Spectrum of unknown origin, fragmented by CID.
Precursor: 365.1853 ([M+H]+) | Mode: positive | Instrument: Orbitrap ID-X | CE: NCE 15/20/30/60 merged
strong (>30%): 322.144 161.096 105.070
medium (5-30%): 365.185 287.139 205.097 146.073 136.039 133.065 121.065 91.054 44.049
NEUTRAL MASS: 364.1787
PRECURSOR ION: C22H25N2O3+
FRAGMENTS: 322.144 C20H20NO3+, 287.139 C16H19N2O3+, 161.096 C11H13O+, 105.070 C8H9+, 44.049 C2H6N+
DIAGNOSTIC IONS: 91.054 = benzyl/tropylium
FORMULA: C22H24N2O3
RDBE: 12
GROUPS: amide, lactam, methoxy, benzene ring
SMILES: c1cccc(OC)c1C1(CNC(=O)C2CN(C)C(=O)c3ccccc32)CC1
